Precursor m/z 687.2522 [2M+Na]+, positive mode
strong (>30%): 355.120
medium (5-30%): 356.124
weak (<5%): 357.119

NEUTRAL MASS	332.1307
FORMULA	C16H20N4O2S
INSTRUMENT	Bruker timsTOF Pro 2
COLLISION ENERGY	40 eV
CCS	240.8
